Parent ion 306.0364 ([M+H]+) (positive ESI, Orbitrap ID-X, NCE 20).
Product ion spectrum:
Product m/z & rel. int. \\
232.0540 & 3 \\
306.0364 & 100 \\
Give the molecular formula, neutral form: C13H11N3O2S2. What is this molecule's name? 3-[4-(4-methoxyphenyl)-1,3-thiazol-2-yl]-2-thioxoimidazolidin-4-one. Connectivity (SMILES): COc1ccc(-c2csc(N3C(=O)CNC3=S)n2)cc1.
